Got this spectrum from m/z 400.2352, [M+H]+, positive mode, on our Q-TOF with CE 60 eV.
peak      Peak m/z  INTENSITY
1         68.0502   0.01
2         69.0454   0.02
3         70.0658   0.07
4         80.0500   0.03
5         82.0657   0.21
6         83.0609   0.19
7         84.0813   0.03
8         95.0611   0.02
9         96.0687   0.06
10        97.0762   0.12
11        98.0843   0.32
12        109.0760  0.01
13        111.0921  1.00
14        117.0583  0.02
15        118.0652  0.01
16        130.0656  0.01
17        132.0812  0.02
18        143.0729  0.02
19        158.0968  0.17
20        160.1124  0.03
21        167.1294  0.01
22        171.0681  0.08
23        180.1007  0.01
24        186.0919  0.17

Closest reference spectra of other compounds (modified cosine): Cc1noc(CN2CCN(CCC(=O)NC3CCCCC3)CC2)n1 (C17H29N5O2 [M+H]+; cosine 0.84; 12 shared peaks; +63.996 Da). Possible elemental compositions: C21H29N5O3 (+2.2 ppm), C15H31F2N5O5 (-3.5 ppm), C20H34ClF4N (-9.2 ppm); 53 CHNOPSFCl formulas within 10 ppm. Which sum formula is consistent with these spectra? C21H29N5O3. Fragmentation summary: 186.0919 C12H12NO+; 111.0921 C6H11N2+; 98.0843 C5H10N2+; 83.0609 C4H7N2+; 82.0657 C5H8N+. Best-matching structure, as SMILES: COCc1noc(CN2CCN(CC(=O)N3c4ccccc4CCC3C)CC2)n1.
